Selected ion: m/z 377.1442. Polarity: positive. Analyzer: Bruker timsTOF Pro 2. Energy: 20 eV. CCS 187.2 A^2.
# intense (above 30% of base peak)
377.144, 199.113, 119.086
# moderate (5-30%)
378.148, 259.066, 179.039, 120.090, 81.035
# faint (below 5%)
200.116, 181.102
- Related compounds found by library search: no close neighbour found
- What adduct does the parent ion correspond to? [M+H]+
- Assigned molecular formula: C21H20N4OS
- Fragment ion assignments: 259.066 C12H11N4OS+; 119.086 C9H11+; 81.035 C5H5O+
- Which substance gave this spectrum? 2-(5-{[(3,4-dimethylphenyl)methyl]sulfanyl}-4-[(furan-2-yl)methyl]-4H-1,2,4-triazol-3-yl)pyridine
- Give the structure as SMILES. S(Cc1ccc(C)c(C)c1)c1nnc(-c2ccccn2)n1Cc1ccco1
